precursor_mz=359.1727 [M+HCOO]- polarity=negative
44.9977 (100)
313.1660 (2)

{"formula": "C17H22N4O2", "precursor_ion": "C18H23N4O4-", "smiles": "Cc1nn(-c2ccccc2)c(C)c1NC(=O)NCC1CCCO1", "instrument": "Orbitrap ID-X", "collision_energy": "15% (normalized)"}
